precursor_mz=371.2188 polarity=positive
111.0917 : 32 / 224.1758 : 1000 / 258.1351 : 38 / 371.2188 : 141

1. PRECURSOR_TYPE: [M+H]+
2. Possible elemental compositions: C19H26N6O2 (-0.5 ppm), C18H36ClFO2S (+1.8 ppm), C16H32F2N2O3S (+3.7 ppm), C27H27F (+5.0 ppm); 26 CHNOPSFCl formulas within 5 ppm
3. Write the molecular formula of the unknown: C19H26N6O2
4. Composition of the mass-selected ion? C19H27N6O2+
5. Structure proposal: C(=O)(CN1CCN(Cc2nc(-c3ccccn3)no2)CC1)N1CCCCC1
6. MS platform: Orbitrap ID-X
7. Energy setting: 20% (normalized)
